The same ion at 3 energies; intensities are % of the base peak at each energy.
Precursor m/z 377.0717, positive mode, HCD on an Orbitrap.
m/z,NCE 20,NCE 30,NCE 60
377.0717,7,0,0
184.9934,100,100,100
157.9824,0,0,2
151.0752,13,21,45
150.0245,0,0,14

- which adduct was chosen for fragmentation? [M+H]+
- Major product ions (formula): 184.9934 C7H6ClN2S+; 151.0752 C9H11O2+; 150.0245 C7H6N2S+
- State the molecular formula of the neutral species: C18H17ClN2O3S
- Which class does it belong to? Benzenoids > Benzene and substituted derivatives > Methoxybenzenes
- What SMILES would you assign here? COc1ccc(CCC(=O)Nc2nc3ccc(Cl)cc3s2)cc1OC
